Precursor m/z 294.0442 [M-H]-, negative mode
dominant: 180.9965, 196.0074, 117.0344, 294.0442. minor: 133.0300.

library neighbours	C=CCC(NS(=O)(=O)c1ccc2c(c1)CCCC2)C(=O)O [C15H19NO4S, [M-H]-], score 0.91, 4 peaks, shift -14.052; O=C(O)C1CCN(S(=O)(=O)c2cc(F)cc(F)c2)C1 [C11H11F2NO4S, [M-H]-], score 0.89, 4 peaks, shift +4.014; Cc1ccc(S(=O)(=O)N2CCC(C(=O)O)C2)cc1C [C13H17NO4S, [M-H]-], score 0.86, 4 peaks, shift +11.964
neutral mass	295.0514
candidate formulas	C13H13NO5S (+0.1 ppm), C16H10ClN3O (+0.8 ppm), C11H10FN5O2S (-8.3 ppm), C9H9N7O3S (+9.2 ppm), C11H7F6N3 (-10.0 ppm); 49 CHNOPSFCl formulas within 10 ppm
formula	C13H13NO5S
smiles	c1ccc2cc(S(=O)(=O)NC(C(=O)O)C3CC3)oc2c1
name	2-(1-benzofuran-2-sulfonamido)-2-cyclopropylacetic acid
instrument	Bruker timsTOF Pro 2
collision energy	20 eV
ccs	163.5
